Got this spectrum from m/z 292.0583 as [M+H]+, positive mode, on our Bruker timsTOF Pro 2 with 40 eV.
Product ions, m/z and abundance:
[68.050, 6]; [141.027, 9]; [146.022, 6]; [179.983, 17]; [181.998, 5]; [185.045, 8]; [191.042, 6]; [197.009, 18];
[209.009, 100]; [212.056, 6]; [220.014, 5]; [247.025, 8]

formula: C10H9ClF3N5
precursor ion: C10H10ClF3N5+
smiles: FC(F)(F)c1cnc(NCCc2c[nH]nn2)c(Cl)c1
